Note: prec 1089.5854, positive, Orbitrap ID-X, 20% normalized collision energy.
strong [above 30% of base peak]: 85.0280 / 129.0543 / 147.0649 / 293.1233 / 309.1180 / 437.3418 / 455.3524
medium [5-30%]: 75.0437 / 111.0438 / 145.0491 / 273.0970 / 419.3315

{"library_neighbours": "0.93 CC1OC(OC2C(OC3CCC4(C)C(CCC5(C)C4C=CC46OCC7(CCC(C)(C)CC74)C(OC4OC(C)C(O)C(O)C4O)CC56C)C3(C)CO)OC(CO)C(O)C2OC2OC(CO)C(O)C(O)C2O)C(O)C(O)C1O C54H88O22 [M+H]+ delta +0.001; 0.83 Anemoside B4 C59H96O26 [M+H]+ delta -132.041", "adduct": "[M+H]+", "neutral_mass": "1088.5767", "formula": "C54H88O22", "groups": "alcohol, glycoside", "smiles": "C1(O)C(C)OC(OC2C(CO)OC(OC3C(O)C(CO)OC(OC4CCC5(C)C(CCC6(C)C5C=CC57OCC8(CCC(C)(C)CC85)C(O)CC67C)C4(C)CO)C3OC3OC(C)C(O)C(O)C3O)C(O)C2O)C(O)C1O"}
